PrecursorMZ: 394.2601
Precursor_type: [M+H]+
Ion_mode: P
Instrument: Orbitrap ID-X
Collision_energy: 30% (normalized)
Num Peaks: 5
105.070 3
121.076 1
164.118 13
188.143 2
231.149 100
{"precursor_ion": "C23H32N5O+", "formula": "C23H31N5O", "rdbe": "11", "smiles": "O=C(NC1CCN(CCc2ccccc2)CC1)N1CCN(c2ccccn2)CC1", "name": "N-[1-(2-phenylethyl)piperidin-4-yl]-4-(pyridin-2-yl)piperazine-1-carboxamide"}
